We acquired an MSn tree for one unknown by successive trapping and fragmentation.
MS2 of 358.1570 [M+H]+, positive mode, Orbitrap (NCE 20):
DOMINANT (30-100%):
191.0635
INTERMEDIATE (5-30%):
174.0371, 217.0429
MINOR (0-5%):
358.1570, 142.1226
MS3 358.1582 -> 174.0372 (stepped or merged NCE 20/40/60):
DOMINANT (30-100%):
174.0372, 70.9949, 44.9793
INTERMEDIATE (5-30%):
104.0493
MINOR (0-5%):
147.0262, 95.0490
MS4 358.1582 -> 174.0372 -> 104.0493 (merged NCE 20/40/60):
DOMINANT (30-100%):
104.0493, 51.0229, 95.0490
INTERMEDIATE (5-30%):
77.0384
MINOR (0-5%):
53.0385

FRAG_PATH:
C19H24N3O2S+ -(C9H16N2O2)-> C10H8NS+ -(C3H2S)-> C7H6N+
Question: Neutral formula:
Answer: C19H23N3O2S
Question: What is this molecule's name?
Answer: 1-(octahydro-1-benzofuran-4-yl)-3-[(2-phenyl-1,3-thiazol-4-yl)methyl]urea
Question: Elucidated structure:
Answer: O=C(NCc1csc(-c2ccccc2)n1)NC1CCCC2OCCC12
